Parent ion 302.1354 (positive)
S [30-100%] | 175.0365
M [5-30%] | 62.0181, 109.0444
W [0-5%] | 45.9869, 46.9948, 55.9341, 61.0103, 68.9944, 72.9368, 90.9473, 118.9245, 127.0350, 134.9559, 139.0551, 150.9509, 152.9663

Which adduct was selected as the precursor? [M+H]+. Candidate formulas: C12H25ClFNO2S (+0.9 ppm), C18H17F2NO (+1.0 ppm), C8H15F4N7O (+2.3 ppm), C15H18F3NO2 (-2.8 ppm); 16 CHNOPSFCl formulas within 5 ppm. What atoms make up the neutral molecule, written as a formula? C15H18F3NO2. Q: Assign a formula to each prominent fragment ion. 175.0365 C8H6F3O+. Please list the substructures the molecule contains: alcohol; tertiary amine; benzene ring; piperidine; pyrrolidine; trifluoromethyl. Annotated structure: OC1CC2CCC(C1)N2Cc1ccc(OC(F)(F)F)cc1. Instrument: Orbitrap ID-X. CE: NCE 60.
